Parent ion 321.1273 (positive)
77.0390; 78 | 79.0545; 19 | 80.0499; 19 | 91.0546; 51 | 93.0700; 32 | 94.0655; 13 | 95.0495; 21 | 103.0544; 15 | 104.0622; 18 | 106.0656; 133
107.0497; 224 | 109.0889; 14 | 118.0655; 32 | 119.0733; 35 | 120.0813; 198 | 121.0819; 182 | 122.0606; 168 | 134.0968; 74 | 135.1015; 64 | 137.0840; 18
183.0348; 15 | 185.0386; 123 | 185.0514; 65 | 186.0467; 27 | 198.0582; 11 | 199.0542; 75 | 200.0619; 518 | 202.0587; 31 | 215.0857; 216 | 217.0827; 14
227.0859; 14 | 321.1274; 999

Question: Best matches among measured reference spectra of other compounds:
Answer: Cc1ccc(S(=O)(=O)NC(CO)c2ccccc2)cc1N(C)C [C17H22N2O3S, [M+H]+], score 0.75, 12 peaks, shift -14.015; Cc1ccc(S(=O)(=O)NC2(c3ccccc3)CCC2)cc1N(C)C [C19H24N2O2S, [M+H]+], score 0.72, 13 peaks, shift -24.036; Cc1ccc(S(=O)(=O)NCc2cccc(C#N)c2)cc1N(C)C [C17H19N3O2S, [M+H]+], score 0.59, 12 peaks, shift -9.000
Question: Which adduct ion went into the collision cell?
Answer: [M+H]+
Question: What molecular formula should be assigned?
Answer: C16H20N2O3S
Question: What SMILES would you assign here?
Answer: Cc1ccc(S(=O)(=O)NCc2ccc(O)cc2)cc1N(C)C
Question: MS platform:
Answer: Bruker timsTOF Pro 2
Question: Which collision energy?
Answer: 20/40/60 eV combined
Question: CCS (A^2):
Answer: 171.9
